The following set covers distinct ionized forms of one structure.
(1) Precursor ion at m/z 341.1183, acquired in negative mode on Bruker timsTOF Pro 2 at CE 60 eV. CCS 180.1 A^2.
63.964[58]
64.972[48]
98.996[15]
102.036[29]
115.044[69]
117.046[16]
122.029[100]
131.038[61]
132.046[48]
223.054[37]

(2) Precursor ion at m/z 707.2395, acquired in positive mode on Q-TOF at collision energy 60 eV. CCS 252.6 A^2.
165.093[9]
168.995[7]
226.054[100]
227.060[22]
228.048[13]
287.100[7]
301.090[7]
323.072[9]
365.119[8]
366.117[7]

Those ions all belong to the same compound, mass 342.1256 from 341.1183 as [M-H]-, 342.1251 from 707.2395 as [2M+Na]+.
Q: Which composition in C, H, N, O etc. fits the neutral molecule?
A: C15H22N2O5S
Q: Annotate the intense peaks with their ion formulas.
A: from the [M-H]- precursor, 131.038 C8H5NO-; 122.029 C3H8NO2S-; 115.044 C8H5N-; 64.972 HO2S-; 63.964 O2S-
Q: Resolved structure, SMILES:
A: CC(C)NS(=O)(=O)c1cccc(C(=O)NCC(=O)OC(C)C)c1
